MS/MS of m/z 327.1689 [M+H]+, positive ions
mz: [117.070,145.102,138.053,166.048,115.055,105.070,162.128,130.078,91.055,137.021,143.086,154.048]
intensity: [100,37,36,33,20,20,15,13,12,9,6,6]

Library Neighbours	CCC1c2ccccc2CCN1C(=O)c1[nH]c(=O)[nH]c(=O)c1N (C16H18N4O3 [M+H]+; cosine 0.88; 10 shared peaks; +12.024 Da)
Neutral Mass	326.1606
Formula	C17H21F3N2O
Fragments	166.048 C6H7F3NO+, 162.128 C11H16N+, 138.053 C5H7F3N+, 130.078 C10H10+, 117.070 C9H9+, 115.055 C9H7+, 105.070 C8H9+, 91.055 C7H7+
Name	(3S,4S)-N-{[1-(2-methylphenyl)cyclopropyl]methyl}-4-(trifluoromethyl)pyrrolidine-3-carboxamide
Smiles	C1CC1(CNC(=O)C1CNCC1C(F)(F)F)c1ccccc1C
Instrument	Bruker timsTOF Pro 2
Collision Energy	40 eV
Ccs	171.4
